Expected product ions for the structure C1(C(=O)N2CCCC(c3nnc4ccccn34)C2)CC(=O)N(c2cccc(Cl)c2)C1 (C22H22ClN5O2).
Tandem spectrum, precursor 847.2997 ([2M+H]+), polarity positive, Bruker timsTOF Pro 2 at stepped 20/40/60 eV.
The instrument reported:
Ion m/z    height     assignment
285.1343   0.15       C15H17N4O2+
424.1539   1.00       C22H23ClN5O2+
